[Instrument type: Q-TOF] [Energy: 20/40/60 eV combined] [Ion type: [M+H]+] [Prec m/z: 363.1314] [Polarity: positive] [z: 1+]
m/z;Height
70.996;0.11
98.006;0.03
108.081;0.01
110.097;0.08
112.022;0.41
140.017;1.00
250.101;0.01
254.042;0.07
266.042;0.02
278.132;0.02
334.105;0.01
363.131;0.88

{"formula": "C17H22N4OS2", "smiles": "Cc1nc(C)c(C(=O)N(Cc2nccs2)C2CC23CCNCC3)s1", "name": "N-{6-azaspiro[2.5]octan-1-yl}-2,4-dimethyl-N-[(1,3-thiazol-2-yl)methyl]-1,3-thiazole-5-carboxamide"}
